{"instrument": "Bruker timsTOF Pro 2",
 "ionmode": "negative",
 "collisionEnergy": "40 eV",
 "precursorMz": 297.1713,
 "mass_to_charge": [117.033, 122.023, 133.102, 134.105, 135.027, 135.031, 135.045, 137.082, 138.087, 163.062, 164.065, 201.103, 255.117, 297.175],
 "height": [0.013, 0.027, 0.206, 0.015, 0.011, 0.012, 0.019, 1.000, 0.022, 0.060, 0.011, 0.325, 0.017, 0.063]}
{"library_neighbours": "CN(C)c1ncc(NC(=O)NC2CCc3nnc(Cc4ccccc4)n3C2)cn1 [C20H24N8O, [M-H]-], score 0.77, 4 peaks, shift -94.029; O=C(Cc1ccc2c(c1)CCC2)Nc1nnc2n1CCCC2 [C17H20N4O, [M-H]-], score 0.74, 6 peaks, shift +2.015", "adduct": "[M-H]-", "neutral_mass": "298.1794", "formula": "C17H22N4O", "smiles": "CCCC(C(=O)Nc1nnc2n1CCCC2)c1ccccc1"}
